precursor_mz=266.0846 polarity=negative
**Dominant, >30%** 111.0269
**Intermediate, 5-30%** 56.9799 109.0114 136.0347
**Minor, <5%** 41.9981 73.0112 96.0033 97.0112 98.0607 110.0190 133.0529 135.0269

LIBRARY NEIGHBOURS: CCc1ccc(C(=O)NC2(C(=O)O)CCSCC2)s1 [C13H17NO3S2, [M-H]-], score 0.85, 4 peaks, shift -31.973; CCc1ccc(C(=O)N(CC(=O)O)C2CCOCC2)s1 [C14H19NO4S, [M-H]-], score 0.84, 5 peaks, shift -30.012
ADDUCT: [M-H]-
NEUTRAL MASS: 267.0929
CANDIDATE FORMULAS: C7H18N5O2PS (0.0 ppm), C10H15F2NO5 (+0.2 ppm), C14H10FN5 (-0.6 ppm), C13H17NO3S (-3.9 ppm); 8 CHNOPSFCl formulas within 5 ppm
FORMULA: C13H17NO3S
PRECURSOR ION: C13H16NO3S-
DIAGNOSTIC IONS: 41.9981 = cyanate
RDBE: 6
SMILES: Cc1cc(C(=O)N(CC(=O)O)CC2CC2)c(C)s1
INSTRUMENT: Orbitrap ID-X
COLLISION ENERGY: NCE 60
